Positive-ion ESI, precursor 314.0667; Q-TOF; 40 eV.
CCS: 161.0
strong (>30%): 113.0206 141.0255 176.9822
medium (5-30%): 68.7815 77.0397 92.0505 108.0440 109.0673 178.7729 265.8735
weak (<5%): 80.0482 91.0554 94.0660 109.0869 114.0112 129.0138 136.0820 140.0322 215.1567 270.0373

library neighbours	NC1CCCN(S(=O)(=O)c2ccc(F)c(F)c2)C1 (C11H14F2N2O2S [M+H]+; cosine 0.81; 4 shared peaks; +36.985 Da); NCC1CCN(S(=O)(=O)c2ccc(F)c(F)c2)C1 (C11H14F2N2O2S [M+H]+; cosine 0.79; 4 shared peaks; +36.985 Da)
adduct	[M+H-2H2O]+
formula	C14H17F2NO5S
fragments	176.9822 C6H3F2O2S+; 113.0206 C6H3F2+; 109.0869 C7H11N+; 108.0440 C6H6NO+; 80.0482 C5H6N+
smiles	O=C(O)C(CNS(=O)(=O)c1cccc(F)c1F)C1CCOCC1
